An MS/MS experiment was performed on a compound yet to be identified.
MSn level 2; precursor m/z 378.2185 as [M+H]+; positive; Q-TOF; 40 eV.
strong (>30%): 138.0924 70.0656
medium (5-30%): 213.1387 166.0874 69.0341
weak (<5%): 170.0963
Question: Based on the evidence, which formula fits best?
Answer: C23H27N3O2
Question: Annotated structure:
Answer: O=C(C1CCCN1C(=O)C1CC1)N1CCC(c2cccc3cnccc23)CC1
